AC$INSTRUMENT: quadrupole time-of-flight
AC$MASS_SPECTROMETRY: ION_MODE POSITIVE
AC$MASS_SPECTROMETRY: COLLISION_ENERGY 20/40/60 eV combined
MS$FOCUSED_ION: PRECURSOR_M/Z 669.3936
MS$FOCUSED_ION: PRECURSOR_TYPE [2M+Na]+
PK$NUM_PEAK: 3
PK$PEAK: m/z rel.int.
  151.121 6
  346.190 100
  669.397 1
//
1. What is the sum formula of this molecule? C17H26FN3O2
2. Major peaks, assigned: 346.190 C17H26FN3NaO2+, 151.121 C7H16N2Na+
3. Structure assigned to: 3-[(dimethylamino)methyl]-N-[1-(4-fluoro-3-methoxyphenyl)ethyl]pyrrolidine-1-carboxamide
4. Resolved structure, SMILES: COc1cc(C(C)NC(=O)N2CCC(CN(C)C)C2)ccc1F
